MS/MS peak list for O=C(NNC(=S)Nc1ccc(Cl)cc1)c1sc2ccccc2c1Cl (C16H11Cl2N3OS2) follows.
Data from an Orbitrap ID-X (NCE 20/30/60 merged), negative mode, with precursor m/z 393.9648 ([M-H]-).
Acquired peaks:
```text
    151.0059(0.20)
    159.9717(0.32)
    166.9718(1.00)
    206.9778(0.07)
    224.9884(0.98)
    359.9758(0.14)
```
